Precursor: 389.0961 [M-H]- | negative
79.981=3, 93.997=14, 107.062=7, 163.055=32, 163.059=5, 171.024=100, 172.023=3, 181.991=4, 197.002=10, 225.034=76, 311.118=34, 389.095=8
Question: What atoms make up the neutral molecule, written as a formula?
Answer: C14H22N4O5S2
Question: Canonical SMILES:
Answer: CS(=O)(=O)N1CCN(CCC(=O)Nc2cccc(S(N)(=O)=O)c2)CC1
Question: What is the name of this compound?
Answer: 3-(4-methanesulfonylpiperazin-1-yl)-N-(3-sulfamoylphenyl)propanamide
Question: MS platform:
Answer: Bruker timsTOF Pro 2
Question: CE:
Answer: 40 eV
Question: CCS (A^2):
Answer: 183.2
